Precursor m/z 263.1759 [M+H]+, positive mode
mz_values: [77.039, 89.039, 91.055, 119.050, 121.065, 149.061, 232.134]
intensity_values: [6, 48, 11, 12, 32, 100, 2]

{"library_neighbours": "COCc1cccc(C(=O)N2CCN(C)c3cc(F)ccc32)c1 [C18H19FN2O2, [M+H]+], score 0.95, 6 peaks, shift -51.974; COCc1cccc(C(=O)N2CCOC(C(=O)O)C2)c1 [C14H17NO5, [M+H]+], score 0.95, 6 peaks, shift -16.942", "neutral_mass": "262.1681", "formula": "C15H22N2O2", "fragments": "149.061 C9H9O2+; 121.065 C8H9O+; 119.050 C8H7O+; 91.055 C7H7+; 89.039 C7H5+", "smiles": "CNC1CCCN(C(=O)c2cccc(COC)c2)C1", "instrument": "Bruker timsTOF Pro 2", "collision_energy": "40 eV", "ccs": "165.9"}
